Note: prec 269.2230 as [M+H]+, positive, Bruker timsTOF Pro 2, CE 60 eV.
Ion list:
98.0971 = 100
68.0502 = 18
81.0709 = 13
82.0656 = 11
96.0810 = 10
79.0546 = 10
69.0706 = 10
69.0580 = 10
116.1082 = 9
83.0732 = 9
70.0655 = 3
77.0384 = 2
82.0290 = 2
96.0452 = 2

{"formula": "C15H28N2O2", "smiles": "C1CC(C)(C)CCC1NC(=O)N1CCC(C(C)O)C1"}
